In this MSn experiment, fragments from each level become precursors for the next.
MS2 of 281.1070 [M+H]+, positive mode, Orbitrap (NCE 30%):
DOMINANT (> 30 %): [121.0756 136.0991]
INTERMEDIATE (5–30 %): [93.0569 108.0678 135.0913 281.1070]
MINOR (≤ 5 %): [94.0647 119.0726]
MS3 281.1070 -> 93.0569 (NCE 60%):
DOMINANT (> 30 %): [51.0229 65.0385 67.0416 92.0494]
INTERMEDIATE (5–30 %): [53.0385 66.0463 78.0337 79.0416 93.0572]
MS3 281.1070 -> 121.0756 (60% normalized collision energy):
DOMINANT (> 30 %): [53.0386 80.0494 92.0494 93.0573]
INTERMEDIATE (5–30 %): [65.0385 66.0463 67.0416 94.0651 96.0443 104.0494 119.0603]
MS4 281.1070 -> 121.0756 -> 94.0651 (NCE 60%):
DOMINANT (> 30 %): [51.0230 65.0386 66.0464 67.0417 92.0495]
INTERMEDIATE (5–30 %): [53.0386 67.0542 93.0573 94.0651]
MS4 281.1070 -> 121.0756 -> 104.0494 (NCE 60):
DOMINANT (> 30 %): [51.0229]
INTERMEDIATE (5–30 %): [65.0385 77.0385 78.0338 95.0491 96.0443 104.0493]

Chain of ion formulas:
C12H17N4O2S+ -(C6H10N3O2S)-> C6H7N+
C12H17N4O2S+ -(C5H8N2O2S)-> C7H9N2+ -(CHN)-> C6H8N+
C12H17N4O2S+ -(C5H8N2O2S)-> C7H9N2+ -(H3N)-> C7H6N+
{"formula": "C12H16N4O2S", "smiles": "CCN(c1cccnc1C)S(=O)(=O)c1ccnn1C"}
